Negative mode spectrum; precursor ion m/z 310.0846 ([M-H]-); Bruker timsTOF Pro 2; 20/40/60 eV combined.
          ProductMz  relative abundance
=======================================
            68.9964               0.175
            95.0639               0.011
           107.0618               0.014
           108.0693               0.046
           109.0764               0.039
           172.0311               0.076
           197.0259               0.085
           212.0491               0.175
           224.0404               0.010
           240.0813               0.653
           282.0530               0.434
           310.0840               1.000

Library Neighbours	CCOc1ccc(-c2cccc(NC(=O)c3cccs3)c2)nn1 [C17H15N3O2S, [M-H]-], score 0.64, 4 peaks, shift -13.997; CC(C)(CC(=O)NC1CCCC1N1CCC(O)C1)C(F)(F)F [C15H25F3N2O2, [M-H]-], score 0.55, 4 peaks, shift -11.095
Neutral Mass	311.0915
Formula	C11H16F3N3O2S
Fragments	282.0530 C9H11F3N3O2S-, 240.0813 C10H14N3O2S-, 212.0491 C8H10N3O2S-, 108.0693 C6H8N2-, 68.9964 CF3-
Neutral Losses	C2H4 (ethylene) to 282.0530
Smiles	Cc1nn(C)c(C)c1S(=O)(=O)NC1(C(F)(F)F)CCC1
